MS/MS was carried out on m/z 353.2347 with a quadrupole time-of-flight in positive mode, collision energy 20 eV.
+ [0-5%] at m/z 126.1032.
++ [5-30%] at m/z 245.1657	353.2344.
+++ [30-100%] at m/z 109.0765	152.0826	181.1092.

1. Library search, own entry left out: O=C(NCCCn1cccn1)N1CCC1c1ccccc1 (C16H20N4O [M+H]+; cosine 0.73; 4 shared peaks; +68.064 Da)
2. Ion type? [M+H]+
3. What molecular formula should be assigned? C21H28N4O
4. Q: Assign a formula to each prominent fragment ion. 245.1657 C15H21N2O+, 181.1092 C8H13N4O+, 152.0826 C7H10N3O+, 109.0765 C6H9N2+
5. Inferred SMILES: CC(NC(=O)N1CC2(CCCCC2)C1c1ccccc1)c1ccn(C)n1
